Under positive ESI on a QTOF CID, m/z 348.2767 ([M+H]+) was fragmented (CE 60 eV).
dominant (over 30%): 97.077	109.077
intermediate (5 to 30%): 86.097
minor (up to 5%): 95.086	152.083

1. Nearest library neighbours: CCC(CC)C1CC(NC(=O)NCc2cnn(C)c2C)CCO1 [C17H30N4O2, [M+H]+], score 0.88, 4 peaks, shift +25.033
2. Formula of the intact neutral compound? C19H33N5O
3. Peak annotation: 109.077 C6H9N2+, 97.077 C5H9N2+, 86.097 C5H12N+
4. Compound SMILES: Cc1c(CNC(=O)NCC2(N3CCCCC3)CCCCC2)cnn1C
